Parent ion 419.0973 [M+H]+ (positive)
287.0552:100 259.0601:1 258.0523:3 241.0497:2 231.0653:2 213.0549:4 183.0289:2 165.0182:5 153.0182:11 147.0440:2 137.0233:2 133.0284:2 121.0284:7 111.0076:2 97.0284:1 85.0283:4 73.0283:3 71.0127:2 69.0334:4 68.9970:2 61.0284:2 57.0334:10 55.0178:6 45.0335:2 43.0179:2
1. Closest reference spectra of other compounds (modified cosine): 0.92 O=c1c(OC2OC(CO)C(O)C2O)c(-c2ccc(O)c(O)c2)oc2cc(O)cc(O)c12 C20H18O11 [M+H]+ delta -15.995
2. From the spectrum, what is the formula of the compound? C20H18O10
3. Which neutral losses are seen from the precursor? C5H8O4 (an anhydropentose) to 287.0552
4. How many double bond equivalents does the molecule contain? 12
5. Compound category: Phenylpropanoids and polyketides > Flavonoids > Flavonoid glycosides
6. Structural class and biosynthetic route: Shikimates and Phenylpropanoids > Flavonoids > Flavonols
7. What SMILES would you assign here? OC1C(CO)OC(Oc2c(-c3ccc(O)cc3)oc3cc(O)cc(O)c3c2=O)C1O
8. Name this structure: Juglanin
9. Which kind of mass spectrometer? Orbitrap ID-X
10. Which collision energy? NCE 60%
